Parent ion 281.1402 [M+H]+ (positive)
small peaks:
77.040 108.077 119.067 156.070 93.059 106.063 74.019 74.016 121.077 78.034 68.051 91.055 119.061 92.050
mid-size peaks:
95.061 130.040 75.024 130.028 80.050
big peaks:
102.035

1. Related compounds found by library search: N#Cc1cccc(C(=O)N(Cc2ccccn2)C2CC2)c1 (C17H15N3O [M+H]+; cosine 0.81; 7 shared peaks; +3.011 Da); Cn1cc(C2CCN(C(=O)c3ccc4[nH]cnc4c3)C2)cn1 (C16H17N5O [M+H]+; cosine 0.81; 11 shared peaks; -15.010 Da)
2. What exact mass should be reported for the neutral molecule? 280.1324
3. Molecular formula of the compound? C16H16N4O
4. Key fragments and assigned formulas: 130.040 C7H4N3+, 102.035 C7H4N+, 95.061 C5H7N2+
5. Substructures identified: amide, nitrile, benzene ring, pyrrolidine, pyrazole
6. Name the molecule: 3-[2-(1-methyl-1H-pyrazol-4-yl)pyrrolidine-1-carbonyl]benzonitrile
7. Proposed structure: Cn1cc(C2CCCN2C(=O)c2cccc(C#N)c2)cn1
8. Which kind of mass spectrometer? Bruker timsTOF Pro 2
9. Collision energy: 60 eV
10. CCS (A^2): 236.9
